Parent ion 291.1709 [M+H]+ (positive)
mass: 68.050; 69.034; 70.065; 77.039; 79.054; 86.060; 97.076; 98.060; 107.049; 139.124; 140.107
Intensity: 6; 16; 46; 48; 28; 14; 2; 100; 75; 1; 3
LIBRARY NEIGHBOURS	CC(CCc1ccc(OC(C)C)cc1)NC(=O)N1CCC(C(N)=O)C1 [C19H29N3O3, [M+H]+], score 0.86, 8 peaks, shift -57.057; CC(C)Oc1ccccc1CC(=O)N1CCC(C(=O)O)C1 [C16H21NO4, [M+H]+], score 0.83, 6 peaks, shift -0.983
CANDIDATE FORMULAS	C16H22N2O3 (+2.0 ppm), C15H27ClO3 (-4.3 ppm), C16H22F4 (-7.4 ppm), C16H25ClF2 (+8.1 ppm); 14 CHNOPSFCl formulas within 10 ppm
FORMULA	C16H22N2O3
FRAGMENTS	107.049 C7H7O+, 98.060 C5H8NO+, 77.039 C6H5+
SMILES	CC(CCN1CCCC1=O)NC(=O)Cc1ccccc1O
INSTRUMENT	Bruker timsTOF Pro 2
COLLISION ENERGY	60 eV
CCS	167.3
